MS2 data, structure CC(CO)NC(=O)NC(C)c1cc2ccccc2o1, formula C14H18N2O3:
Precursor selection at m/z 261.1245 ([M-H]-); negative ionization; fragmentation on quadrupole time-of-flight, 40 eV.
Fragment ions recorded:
160.076	38
155.081	31
153.068	11
144.045	8
119.050	100
97.040	60
93.037	9
Collision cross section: 159.4
